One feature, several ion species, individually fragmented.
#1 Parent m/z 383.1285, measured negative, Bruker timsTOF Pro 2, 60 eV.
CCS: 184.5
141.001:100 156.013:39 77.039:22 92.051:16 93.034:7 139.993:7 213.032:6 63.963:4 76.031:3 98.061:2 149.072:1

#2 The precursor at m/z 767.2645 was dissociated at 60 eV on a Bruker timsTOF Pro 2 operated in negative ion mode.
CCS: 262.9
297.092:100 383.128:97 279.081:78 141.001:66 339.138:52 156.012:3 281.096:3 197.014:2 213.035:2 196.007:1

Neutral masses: 384.1358 from 383.1285 as [M-H]-, 384.1359 from 767.2645 as [2M-H]-.
Formula	C17H24N2O6S
Fragments	from the [M-H]- precursor, 156.013 C6H6NO2S-, 141.001 C6H5O2S-, 93.034 C6H5O-, 92.051 C6H6N-, 77.039 C6H5-
Smiles	CC(C)OC1CCN(C(=O)CNS(=O)(=O)c2ccc(C(=O)O)cc2)CC1
Name	4-({2-oxo-2-[4-(propan-2-yloxy)piperidin-1-yl]ethyl}sulfamoyl)benzoic acid
